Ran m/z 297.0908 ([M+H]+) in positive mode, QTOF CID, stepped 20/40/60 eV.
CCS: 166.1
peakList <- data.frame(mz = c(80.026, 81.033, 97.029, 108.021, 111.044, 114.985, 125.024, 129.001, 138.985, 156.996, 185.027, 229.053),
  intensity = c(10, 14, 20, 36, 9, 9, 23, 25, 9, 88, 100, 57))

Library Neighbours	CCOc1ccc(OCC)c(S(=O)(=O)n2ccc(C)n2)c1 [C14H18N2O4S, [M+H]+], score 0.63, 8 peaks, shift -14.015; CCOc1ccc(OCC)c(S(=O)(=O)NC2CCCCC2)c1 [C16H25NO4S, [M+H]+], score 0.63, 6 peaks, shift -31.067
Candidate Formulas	C13H16N2O4S (+1.5 ppm), C16H13ClN4 (+2.2 ppm), C16H15F3S (-3.8 ppm), C14H9FN6O (+4.5 ppm), C11H13FN6OS (-6.9 ppm); 50 CHNOPSFCl formulas within 10 ppm
Formula	C13H16N2O4S
Smiles	CCOc1ccc(S(=O)(=O)n2ccnc2)c(OCC)c1
